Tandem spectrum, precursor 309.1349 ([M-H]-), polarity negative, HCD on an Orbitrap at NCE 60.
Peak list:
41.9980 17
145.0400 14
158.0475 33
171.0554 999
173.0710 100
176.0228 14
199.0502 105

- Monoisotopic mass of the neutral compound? 310.1430
- Annotated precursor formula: C17H17N4O2-
- Major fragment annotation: 199.0502 C11H7N2O2-; 173.0710 C10H9N2O-; 171.0554 C10H7N2O-; 158.0475 C9H6N2O-
- Deduce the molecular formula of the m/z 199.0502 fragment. C11H7N2O2-
- Going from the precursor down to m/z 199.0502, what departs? C6H10N2
- Candidate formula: C17H18N4O2
- Total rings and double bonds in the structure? 11
- Which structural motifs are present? amide; benzene ring; pyrimidine
- Elucidated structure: Cn1cccc1CNC(=O)CCc1nc(=O)c2ccccc2[nH]1
